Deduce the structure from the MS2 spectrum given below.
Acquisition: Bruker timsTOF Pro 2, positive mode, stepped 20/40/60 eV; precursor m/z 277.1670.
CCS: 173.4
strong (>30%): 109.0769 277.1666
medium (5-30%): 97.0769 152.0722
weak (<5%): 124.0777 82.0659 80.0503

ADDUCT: [M+H]+
FORMULA: C14H20N4O2
SMILES: N(Cc1cnn(C)c1C)C(=O)c1ncoc1C(C)(C)C
